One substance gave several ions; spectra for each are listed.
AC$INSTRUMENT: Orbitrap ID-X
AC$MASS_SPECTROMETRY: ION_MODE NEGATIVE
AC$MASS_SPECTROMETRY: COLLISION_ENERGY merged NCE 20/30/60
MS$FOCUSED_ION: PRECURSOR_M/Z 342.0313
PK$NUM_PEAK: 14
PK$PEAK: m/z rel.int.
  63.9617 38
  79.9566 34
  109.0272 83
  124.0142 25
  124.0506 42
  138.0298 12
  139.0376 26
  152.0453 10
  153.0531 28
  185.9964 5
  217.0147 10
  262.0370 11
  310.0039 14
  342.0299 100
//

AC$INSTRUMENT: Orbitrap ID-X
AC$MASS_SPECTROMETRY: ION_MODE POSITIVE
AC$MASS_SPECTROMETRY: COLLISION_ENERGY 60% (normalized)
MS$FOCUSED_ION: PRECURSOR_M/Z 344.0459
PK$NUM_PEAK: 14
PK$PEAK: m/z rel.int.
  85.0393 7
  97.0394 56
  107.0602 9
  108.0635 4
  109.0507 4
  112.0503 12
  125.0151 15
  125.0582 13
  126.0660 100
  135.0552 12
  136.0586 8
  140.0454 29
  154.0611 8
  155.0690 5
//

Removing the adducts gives 343.0386 from 342.0313 as [M-H]-; 343.0386 from 344.0459 as [M+H]+.
Question: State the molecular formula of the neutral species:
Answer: C13H14ClN3O4S
Question: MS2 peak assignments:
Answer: from the [M+H]+ precursor, 140.0454 C5H6N3O2+; 126.0660 C5H8N3O+; 125.0582 C5H7N3O+; 125.0151 C7H6Cl+; 97.0394 C4H5N2O+
Question: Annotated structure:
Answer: COc1ncc(NS(=O)(=O)Cc2cccc(Cl)c2)c(OC)n1
